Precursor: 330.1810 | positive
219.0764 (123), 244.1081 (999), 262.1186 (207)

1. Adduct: [M+H]+
2. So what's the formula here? C18H23N3O3
3. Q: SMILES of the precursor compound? CCC1(C)COCCN1C(=O)c1cc(=O)n(-c2ccc(C)cc2)[nH]1
4. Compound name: 5-(3-ethyl-3-methylmorpholine-4-carbonyl)-2-(4-methylphenyl)-2,3-dihydro-1H-pyrazol-3-one
5. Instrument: Orbitrap ID-X
6. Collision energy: NCE 20
